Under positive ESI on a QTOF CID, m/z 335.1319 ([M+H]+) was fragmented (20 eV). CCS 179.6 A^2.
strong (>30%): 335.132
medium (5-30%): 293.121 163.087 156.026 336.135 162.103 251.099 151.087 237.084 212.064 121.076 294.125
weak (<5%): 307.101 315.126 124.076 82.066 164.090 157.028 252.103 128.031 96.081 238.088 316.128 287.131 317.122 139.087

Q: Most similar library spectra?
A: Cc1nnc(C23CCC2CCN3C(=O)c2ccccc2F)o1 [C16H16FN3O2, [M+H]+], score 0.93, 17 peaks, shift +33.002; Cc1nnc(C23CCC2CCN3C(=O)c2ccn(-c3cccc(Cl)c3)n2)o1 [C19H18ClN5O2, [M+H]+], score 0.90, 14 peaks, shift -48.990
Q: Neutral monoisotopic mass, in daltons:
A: 334.1241
Q: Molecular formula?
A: C16H16F2N4O2
Q: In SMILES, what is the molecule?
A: Cc1nnc(C23CCC2CCN3C(=O)c2ccc(C(F)F)nc2)o1
